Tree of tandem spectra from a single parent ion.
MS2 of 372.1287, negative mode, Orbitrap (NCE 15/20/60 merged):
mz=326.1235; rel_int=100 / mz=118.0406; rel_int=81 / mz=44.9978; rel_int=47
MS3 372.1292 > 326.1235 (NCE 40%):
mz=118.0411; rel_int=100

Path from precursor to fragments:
C15H17F3N5O3- -(CH2O2)-> C14H15F3N5O-
Question: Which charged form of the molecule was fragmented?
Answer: [M+HCOO]-
Question: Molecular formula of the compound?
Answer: C14H16F3N5O
Question: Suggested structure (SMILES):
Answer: O=C(NC1CCN(CC(F)(F)F)CC1)c1cnn2ccncc12
